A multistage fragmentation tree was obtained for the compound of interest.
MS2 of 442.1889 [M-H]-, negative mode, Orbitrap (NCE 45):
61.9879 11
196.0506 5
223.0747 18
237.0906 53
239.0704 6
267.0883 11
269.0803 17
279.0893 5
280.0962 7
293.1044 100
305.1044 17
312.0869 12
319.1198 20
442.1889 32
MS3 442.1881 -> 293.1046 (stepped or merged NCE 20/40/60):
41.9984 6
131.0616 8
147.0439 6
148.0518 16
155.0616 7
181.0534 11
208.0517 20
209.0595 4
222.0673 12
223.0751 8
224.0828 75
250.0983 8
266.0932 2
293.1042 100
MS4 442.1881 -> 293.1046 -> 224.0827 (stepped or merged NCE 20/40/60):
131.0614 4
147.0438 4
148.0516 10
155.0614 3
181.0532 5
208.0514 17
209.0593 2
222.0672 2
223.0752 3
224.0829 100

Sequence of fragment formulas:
C25H24N5O3- -(C9H11NO)-> C16H13N4O2- -(C3H3NO)-> C13H10N3O-
formula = C25H25N5O3
smiles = COc1ccccc1N1CCN(C(=O)c2c[nH]c3c(c(C)nn3-c3ccccc3)c2=O)CC1
